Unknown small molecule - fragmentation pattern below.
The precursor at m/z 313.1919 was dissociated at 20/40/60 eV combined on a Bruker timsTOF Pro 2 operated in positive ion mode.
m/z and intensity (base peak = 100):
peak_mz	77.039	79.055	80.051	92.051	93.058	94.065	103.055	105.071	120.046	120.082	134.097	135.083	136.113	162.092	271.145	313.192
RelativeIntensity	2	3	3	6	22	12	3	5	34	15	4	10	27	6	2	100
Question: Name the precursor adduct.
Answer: [M+H-H2O]+
Question: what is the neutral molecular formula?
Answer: C19H26N2O3
Question: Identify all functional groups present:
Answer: amide; alcohol; benzene ring; pyrrolidine
Question: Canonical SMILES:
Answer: CC(=O)N1CC(O)CC1C(=O)NC1(c2cccc(C)c2)CCCC1
